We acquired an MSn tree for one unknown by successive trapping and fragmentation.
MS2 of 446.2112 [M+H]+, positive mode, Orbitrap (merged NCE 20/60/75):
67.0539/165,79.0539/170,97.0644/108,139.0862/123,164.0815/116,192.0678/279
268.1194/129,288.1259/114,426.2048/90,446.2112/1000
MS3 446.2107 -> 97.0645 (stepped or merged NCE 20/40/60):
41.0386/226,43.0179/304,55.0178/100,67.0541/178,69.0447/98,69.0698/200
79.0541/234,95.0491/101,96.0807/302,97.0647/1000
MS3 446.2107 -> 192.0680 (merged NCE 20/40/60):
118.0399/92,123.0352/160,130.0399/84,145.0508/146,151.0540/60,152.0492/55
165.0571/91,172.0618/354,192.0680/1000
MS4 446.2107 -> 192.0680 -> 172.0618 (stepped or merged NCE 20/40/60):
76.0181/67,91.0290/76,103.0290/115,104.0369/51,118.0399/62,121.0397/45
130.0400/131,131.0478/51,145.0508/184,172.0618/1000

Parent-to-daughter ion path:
C21H26F2N7O2+ -(C15H17F2N7O)-> C6H9O+
Which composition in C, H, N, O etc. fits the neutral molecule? C21H25F2N7O2. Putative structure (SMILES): Nc1cc(C(F)F)c(-c2nc(N3C4CCC3COC4)nc(N3C4CCC3COC4)n2)cn1.
